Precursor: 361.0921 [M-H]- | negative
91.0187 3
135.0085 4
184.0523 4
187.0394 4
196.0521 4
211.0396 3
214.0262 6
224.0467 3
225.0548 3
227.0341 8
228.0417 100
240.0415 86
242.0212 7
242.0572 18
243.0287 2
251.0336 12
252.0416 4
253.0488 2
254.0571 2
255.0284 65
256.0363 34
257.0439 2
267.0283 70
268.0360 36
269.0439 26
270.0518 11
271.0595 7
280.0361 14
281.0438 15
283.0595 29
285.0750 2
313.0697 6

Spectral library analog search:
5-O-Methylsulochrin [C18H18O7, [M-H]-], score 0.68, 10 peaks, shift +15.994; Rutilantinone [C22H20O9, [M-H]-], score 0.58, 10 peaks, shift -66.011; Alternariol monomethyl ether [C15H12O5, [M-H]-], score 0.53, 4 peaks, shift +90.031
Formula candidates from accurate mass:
C19H19FO4S (+1.6 ppm), C18H18O8 (-2.2 ppm), C14H29Cl2O2PS (-2.5 ppm), C14H20ClFN4O2S (+3.9 ppm), C13H20FN4O3PS (+4.4 ppm); 61 CHNOPSFCl formulas within 5 ppm
Molecular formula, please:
C18H18O8
Which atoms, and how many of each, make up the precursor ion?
C18H17O8-
Fragment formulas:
283.0595 C16H11O5-, 269.0439 C15H9O5-, 268.0360 C15H8O5-, 267.0283 C15H7O5-, 256.0363 C14H8O5-, 255.0284 C14H7O5-, 240.0415 C14H8O4-, 228.0417 C13H8O4-
Q: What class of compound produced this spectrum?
Organoheterocyclic compounds > Benzopyrans > 1-benzopyrans
Biosynthetic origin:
Polyketides; Xanthones; Methyl xanthones
Inferred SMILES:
COc1cc(O)c(C(CO)C(O)CO)c2oc3cccc(O)c3c(=O)c12
Identify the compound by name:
Secosterigmatocystin
Which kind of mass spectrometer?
Orbitrap ID-X
Which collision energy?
NCE 60%
